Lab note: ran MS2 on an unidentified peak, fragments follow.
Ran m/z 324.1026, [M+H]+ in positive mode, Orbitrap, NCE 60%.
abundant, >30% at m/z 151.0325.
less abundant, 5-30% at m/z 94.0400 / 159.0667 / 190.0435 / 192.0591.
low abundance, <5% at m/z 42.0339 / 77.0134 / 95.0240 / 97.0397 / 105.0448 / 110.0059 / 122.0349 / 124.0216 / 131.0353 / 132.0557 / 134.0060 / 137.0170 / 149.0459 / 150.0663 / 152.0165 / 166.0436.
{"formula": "C15H13N7S", "smiles": "CN(c1ncnc2ccsc12)C1CN(c2nccnc2C#N)C1"}
